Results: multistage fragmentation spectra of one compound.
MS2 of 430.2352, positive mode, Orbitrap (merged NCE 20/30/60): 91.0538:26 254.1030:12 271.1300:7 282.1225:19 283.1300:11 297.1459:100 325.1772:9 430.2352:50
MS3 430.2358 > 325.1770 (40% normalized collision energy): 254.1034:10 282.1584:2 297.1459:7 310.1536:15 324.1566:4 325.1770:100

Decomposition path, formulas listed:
C24H28N7O+ -(C7H7N)-> C17H21N6O+
Selected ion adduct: [M+H]+. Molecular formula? C24H27N7O. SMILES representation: COc1ccc(Nc2nc(N3CCN(Cc4ccccc4)CC3)nc3c2cnn3C)cc1.
